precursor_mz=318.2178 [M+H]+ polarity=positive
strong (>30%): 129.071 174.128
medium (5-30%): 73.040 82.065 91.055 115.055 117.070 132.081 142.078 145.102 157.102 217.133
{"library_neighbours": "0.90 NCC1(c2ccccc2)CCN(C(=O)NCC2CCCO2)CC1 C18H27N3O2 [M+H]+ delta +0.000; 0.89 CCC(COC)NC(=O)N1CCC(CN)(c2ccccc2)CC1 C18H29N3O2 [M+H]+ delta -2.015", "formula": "C18H27N3O2", "fragments": "174.128 C12H16N+, 157.102 C12H13+, 145.102 C11H13+, 132.081 C9H10N+, 129.071 C10H9+", "groups": "primary amine, urea, benzene ring, piperidine", "smiles": "CC1COCC1NC(=O)N1CCC(CN)(c2ccccc2)CC1", "instrument": "Bruker timsTOF Pro 2", "collision_energy": "40 eV", "ccs": "177.8"}
